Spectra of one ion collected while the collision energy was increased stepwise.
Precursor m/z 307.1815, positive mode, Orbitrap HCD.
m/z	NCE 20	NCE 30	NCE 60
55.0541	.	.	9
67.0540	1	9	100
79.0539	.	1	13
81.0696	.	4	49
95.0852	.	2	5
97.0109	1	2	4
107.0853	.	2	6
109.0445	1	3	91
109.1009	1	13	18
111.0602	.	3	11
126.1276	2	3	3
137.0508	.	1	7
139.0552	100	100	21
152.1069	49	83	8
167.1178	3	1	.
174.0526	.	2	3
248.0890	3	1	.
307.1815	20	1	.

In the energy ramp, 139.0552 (C8H8FO+) starts as the base peak and 67.0540 (C5H7+) ends as it.
ADDUCT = [M+H]+
FRAGMENTS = 152.1069 C9H14NO+, 139.0552 C8H8FO+, 111.0602 C7H8F+, 109.1009 C8H13+, 109.0445 C7H6F+, 81.0696 C6H9+, 79.0539 C6H7+, 67.0540 C5H7+
FORMULA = C17H23FN2O2
SMILES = COc1ccc(F)cc1CNC(=O)N1CCC2(CCC2)CC1
NAME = N-[(5-fluoro-2-methoxyphenyl)methyl]-7-azaspiro[3.5]nonane-7-carboxamide
